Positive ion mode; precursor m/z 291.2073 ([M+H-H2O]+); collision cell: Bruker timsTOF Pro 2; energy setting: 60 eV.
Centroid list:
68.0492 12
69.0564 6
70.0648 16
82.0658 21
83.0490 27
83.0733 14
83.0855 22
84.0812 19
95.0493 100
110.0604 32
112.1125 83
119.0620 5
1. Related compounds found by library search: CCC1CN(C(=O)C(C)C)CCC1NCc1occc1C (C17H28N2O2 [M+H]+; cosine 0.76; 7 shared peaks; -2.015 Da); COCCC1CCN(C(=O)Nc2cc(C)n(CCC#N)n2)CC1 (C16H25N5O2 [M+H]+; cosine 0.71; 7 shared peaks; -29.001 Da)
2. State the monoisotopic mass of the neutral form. 308.2100
3. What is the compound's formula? C17H28N2O3
4. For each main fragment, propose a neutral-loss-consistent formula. 112.1125 C7H14N+, 110.0604 C6H8NO+, 95.0493 C6H7O+, 84.0812 C5H10N+, 83.0855 C6H11+, 83.0490 C5H7O+, 82.0658 C5H8N+, 70.0648 C4H8N+
5. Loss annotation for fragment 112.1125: C10H13NO2
6. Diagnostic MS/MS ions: 84.0812 = tetrahydropyridinium (piperidine type)
7. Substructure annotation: amide, alcohol, secondary amine, piperidine, furan
8. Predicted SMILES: C(NC1CCN(C(=O)C(C)C)CC1CC)c1ccc(CO)o1
